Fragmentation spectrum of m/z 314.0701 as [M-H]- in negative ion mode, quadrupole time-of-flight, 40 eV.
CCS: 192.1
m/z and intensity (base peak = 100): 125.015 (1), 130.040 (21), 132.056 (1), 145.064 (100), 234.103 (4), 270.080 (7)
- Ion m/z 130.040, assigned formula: C7H4N3-
- State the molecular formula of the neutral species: C16H14ClN3O2
- In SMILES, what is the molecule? Cc1cc(C(=O)O)c2c(C)nn(Cc3ccc(Cl)cc3)c2n1
